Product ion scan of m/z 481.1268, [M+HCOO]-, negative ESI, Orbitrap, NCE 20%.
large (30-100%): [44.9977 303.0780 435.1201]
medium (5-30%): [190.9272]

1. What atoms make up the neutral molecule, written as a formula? C22H25ClO7
2. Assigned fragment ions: 435.1201 C22H24ClO7-; 303.0780 C17H16ClO3-
3. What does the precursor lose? CH2O2 (formic acid from the adduct) to 435.1201
4. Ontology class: Benzenoids > Benzene and substituted derivatives > Diphenylmethanes
5. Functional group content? alcohol; benzene ring; aryl chloride
6. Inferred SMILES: CCOc1ccc(Cc2cc(C34OCC(CO)(O3)C(O)C(O)C4O)ccc2Cl)cc1
7. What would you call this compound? Ertugliflozin
